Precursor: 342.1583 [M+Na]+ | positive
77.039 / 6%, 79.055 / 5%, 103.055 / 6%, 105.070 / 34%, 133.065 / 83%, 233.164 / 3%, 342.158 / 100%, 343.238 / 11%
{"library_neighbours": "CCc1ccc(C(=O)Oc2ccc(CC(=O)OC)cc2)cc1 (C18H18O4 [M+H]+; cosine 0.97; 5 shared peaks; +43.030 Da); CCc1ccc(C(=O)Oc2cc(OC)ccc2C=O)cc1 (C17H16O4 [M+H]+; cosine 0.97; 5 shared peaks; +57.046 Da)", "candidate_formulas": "C20H21N3O (+1.9 ppm), C10H19F2N9O (+3.2 ppm), C12H25F4N3S (-4.6 ppm); 23 CHNOPSFCl formulas within 10 ppm", "formula": "C20H21N3O", "fragments": "133.065 C9H9O+, 105.070 C8H9+, 103.055 C8H7+, 79.055 C6H7+, 77.039 C6H5+", "name": "N-(2-ethyl-6-methylphenyl)-2-(4-phenyl-1H-pyrazol-1-yl)acetamide", "smiles": "CCc1cccc(C)c1NC(=O)Cn1cc(-c2ccccc2)cn1", "instrument": "Bruker timsTOF Pro 2", "collision_energy": "stepped 20/40/60 eV", "ccs": "192.8"}
